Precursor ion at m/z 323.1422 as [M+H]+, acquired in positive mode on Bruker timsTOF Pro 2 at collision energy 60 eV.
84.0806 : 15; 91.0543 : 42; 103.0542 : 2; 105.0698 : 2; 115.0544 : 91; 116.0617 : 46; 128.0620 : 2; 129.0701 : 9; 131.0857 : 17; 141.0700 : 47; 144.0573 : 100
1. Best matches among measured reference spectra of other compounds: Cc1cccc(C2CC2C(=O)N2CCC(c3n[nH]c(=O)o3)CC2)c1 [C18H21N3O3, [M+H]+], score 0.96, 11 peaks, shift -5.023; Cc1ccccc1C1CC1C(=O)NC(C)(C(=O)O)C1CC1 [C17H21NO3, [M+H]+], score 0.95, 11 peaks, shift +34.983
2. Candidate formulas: C16H22N2O3S (-0.6 ppm), C8H21ClF2N6O3 (+5.4 ppm), C21H19FO2 (-6.2 ppm), C16H22F4S (-9.0 ppm); 46 CHNOPSFCl formulas within 10 ppm
3. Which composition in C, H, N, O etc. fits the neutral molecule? C16H22N2O3S
4. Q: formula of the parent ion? C16H23N2O3S+
5. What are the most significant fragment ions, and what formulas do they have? 144.0573 C10H8O+; 141.0700 C11H9+; 115.0544 C9H7+
6. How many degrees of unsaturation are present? 7
7. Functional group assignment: amide; sulfonamide; benzene ring; piperidine
8. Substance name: 1-[2-(2-methylphenyl)cyclopropanecarbonyl]piperidine-3-sulfonamide
9. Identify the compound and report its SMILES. Cc1ccccc1C1CC1C(=O)N1CCCC(S(N)(=O)=O)C1
